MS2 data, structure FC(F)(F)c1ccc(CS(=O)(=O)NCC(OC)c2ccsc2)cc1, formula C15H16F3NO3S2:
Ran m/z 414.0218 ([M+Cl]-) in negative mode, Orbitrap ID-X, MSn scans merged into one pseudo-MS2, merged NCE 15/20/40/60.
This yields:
large, above 30% of base peak	64.970 [HO2S-] / 91.981 [CH2NO2S-] / 378.043 [C15H15F3NO3S2-]
medium, 5-30%	63.962 [O2S-] / 68.995 [CF3-] / 78.973 [HNO2S-] / 159.042 / 238.014
small, below 5%	112.985 / 124.022 / 159.965 / 346.017
